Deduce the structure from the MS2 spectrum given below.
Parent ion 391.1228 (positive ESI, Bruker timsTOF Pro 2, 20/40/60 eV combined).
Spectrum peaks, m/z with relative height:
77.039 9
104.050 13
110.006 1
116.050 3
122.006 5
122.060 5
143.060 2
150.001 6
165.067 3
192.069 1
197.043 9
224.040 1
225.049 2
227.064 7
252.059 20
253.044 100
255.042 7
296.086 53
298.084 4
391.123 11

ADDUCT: [M+H]+
FORMULA: C21H18N4O2S
SMILES: O=C(NCCn1ccccc1=O)c1cn(-c2ccccc2)nc1-c1cccs1
